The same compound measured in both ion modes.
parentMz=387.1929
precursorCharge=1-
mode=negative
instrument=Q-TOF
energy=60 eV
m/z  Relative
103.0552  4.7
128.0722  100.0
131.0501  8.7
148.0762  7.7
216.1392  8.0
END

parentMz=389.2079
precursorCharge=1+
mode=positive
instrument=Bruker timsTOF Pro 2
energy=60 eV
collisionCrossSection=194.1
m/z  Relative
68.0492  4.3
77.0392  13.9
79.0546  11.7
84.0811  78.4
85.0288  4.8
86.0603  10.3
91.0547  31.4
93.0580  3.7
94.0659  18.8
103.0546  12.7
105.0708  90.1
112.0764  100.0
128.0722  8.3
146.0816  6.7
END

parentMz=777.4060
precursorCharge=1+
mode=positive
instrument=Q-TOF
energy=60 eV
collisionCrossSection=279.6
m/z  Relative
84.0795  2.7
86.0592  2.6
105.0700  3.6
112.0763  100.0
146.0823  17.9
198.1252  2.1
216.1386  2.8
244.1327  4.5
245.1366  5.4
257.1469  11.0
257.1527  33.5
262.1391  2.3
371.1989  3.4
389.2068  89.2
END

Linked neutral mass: 388.2002 from 387.1929 as [M-H]-; 388.2006 from 389.2079 as [M+H]+; 388.1994 from 777.4060 as [2M+H]+
Question: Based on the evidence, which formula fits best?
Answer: C21H28N2O5
Question: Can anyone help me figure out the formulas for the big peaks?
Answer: from the [M-H]- precursor, 216.1392 C14H18NO-; 148.0762 C9H10NO-; 131.0501 C9H7O-; 128.0722 C6H10NO2-; 103.0552 C8H7-
Question: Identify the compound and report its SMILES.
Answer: O=C(O)CC1CN(C(=O)C2CCN(C(=O)CCc3ccccc3)CC2)CCO1
